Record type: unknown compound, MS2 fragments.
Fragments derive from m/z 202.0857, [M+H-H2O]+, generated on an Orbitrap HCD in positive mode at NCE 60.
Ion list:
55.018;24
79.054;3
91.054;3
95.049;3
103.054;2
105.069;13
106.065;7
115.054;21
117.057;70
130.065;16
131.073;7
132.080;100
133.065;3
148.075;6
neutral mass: 219.0895
precursor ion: C12H12NO2+
fragments: 132.080 C9H10N+; 131.073 C9H9N+; 130.065 C9H8N+; 117.057 C8H7N+; 115.054 C9H7+; 106.065 C7H8N+; 105.069 C8H9+; 55.018 C3H3O+
diagnostic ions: 91.054 = benzyl/tropylium
formula: C12H13NO3
rdbe: 7
groups: carboxylic acid; lactam; benzene ring
smiles: O=C(O)CCN1C(=O)CCc2ccccc21
